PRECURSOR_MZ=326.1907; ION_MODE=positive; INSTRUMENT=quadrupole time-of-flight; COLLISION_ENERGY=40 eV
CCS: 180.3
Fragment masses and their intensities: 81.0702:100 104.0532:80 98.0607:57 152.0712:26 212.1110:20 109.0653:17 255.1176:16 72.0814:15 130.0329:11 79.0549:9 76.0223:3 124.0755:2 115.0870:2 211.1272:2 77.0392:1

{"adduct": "[M+H]+", "formula": "C16H27N3O2S", "smiles": "O=C(NC1CCC(C(=O)N2CCSCC2)CC1)N1CCCC1", "name": "N-[4-(thiomorpholine-4-carbonyl)cyclohexyl]pyrrolidine-1-carboxamide"}
